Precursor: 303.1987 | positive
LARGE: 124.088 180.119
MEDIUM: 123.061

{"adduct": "[M+H]+", "candidate_formulas": "C17H23FN4 (+2.5 ppm), C12H26N6OS (+8.4 ppm), C14H27FN4S (-8.7 ppm); 10 CHNOPSFCl formulas within 10 ppm", "formula": "C17H23FN4", "fragments": "180.119 C11H15FN+; 124.088 C6H10N3+; 123.061 C8H8F+", "smiles": "Cc1ccc(F)c(CNC(C)(C)c2nnc3n2CCCC3)c1", "instrument": "Bruker timsTOF Pro 2", "collision_energy": "20 eV", "ccs": "167.9"}
